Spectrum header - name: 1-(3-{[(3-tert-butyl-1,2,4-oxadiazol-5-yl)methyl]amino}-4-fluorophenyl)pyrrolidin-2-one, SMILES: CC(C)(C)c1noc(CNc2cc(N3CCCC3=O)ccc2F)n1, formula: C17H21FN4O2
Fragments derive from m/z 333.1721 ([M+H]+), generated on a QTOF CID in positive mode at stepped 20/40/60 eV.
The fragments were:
+++, above 30% of base peak:
207.093 [C11H12FN2O+]
++, 5-30%:
124.056 [C7H7FN+] 333.172 [C17H22FN4O2+] 179.075 [C8H8FN4+]
Ion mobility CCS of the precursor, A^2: 171.7
